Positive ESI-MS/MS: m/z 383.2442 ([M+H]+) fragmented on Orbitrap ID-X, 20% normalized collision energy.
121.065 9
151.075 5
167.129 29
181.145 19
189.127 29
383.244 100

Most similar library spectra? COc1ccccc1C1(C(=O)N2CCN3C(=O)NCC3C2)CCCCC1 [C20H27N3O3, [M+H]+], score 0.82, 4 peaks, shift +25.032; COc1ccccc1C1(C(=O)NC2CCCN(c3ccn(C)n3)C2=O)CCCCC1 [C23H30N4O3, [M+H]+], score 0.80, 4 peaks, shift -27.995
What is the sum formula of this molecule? C22H30N4O2
Q: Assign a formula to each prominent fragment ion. 189.127 C13H17O+; 167.129 C8H15N4+; 121.065 C8H9O+
Total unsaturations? 10
Can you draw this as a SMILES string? COc1ccccc1C1(C(=O)NCc2nnc3n2CCCCC3)CCCCC1
Putative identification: 1-(2-methoxyphenyl)-N-({5H,6H,7H,8H,9H-[1,2,4]triazolo[4,3-a]azepin-3-yl}methyl)cyclohexane-1-carboxamide
